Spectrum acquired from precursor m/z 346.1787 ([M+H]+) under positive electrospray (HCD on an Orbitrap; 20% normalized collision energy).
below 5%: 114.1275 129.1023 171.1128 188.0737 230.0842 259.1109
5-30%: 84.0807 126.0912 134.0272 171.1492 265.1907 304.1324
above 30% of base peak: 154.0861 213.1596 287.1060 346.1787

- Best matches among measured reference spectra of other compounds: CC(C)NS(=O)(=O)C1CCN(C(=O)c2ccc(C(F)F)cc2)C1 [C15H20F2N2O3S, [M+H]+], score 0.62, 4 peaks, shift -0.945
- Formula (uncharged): C15H27N3O4S
- Compound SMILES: CC(C)N1C(=O)CN(C(=O)CC2(C)CCS(=O)(=O)N2)CC1(C)C
